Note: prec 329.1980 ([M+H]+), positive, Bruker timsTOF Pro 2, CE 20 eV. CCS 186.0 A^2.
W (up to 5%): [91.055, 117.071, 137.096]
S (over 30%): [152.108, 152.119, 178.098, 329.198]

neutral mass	328.1899
candidate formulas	C18H24N4O2 (+2.4 ppm), C15H28ClF3N2 (+4.3 ppm), C10H28N6O4S (+4.4 ppm), C13H24F4N4O (+6.4 ppm); 30 CHNOPSFCl formulas within 10 ppm
formula	C18H24N4O2
smiles	CC(C)(C)c1ccc(NC(=O)NC(CO)Cc2ccccc2)nn1
